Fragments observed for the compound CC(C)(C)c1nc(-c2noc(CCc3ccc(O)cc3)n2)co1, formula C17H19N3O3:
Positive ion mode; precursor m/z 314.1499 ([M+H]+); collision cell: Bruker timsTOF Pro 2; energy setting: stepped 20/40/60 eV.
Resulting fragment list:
(77.0400, 8)
(83.0252, 3)
(107.0502, 100)
(121.0657, 4)
(133.0658, 4)
(161.0694, 5)
(166.0983, 27)
(189.0569, 5)
(314.1509, 57)
CCS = 174.9
